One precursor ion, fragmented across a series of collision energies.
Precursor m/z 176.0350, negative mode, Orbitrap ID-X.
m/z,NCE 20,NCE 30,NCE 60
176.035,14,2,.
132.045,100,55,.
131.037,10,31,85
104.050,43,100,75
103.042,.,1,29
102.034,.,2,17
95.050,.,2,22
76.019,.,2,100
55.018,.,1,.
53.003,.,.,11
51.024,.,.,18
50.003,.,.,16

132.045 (C8H6NO-) is most intense at low collision energy but is overtaken by 76.019 (C5H2N-) at high collision energy.
1. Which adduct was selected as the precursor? [M-H]-
2. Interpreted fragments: 132.045 C8H6NO-, 131.037 C8H5NO-, 104.050 C7H6N-, 103.042 C7H5N-, 102.034 C7H4N-, 76.019 C5H2N-, 51.024 C4H3-
3. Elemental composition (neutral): C9H7NO3
4. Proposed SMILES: O=C(O)c1ccc(-c2ccco2)[nH]1
5. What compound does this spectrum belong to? 5-(furan-2-yl)-1H-pyrrole-2-carboxylic acid
